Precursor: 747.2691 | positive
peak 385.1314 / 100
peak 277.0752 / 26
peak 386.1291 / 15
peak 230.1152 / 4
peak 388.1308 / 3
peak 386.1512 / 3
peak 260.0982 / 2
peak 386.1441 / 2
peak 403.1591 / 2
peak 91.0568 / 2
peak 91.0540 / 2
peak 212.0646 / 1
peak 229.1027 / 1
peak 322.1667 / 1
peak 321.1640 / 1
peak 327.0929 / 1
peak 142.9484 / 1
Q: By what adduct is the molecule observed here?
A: [2M+Na]+
Q: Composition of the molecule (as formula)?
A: C17H22N4O3S
Q: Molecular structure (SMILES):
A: Cc1cc(N2CCCC(NS(=O)(=O)Cc3ccccc3)C2=O)n(C)n1
Q: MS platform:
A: Bruker timsTOF Pro 2
Q: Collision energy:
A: 60 eV
Q: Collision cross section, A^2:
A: 258.1
